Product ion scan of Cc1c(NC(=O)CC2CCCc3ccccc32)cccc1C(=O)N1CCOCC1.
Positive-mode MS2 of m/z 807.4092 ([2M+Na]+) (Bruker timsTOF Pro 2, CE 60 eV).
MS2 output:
- ABUNDANT [over 30%]: 152.0683,242.1555,306.1494 [C20H20NO2+]
- LESS ABUNDANT [5 to 30%]: 228.0785 [C15H11NNa+],263.1427 [C19H19O+]
